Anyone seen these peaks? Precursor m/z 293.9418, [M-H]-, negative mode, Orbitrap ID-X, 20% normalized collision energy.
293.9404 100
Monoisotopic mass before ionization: 294.9488
Which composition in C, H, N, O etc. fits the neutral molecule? C7H6ClN3O4S2
How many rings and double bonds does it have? 6
